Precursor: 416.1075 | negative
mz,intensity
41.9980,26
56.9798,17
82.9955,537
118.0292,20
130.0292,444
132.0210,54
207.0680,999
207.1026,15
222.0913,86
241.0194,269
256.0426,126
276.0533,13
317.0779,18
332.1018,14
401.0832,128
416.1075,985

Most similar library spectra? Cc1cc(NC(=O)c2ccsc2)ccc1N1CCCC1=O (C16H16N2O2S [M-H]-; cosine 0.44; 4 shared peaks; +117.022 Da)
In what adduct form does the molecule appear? [M-H]-
Formula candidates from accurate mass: C23H19N3O3S (+0.2 ppm), C17H24ClF4NO2S (-1.1 ppm), C14H25ClFN3O6S (+2.7 ppm), C12H22ClF2N7O3S (-3.3 ppm); 100 CHNOPSFCl formulas within 5 ppm
Best-fit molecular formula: C23H19N3O3S
Exercise: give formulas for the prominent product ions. 401.0832 C22H15N3O3S-, 82.9955 C4H3S-
Structure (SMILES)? COc1ccc(-c2c(NC(=O)c3cccs3)n(-c3ccccc3)nc(C)c2=O)cc1
Instrument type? Orbitrap ID-X
Which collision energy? merged NCE 20/45/60
